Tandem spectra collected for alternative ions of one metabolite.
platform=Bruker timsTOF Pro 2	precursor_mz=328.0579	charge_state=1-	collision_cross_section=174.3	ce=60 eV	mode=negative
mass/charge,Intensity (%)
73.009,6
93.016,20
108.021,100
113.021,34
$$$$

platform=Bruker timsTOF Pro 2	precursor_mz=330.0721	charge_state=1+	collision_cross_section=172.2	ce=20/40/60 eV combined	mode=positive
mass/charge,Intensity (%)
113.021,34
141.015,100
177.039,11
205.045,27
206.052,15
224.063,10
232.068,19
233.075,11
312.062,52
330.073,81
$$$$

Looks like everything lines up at 329.0652 from 328.0579 as [M-H]-; 329.0648 from 330.0721 as [M+H]+ neutral.
Question: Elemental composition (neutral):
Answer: C13H13F2N3O3S
Question: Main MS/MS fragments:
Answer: from the [M-H]- precursor, 113.021 C6H3F2-
Question: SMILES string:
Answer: CS(=O)(=O)CCn1ccc(NC(=O)c2ccc(F)c(F)c2)n1
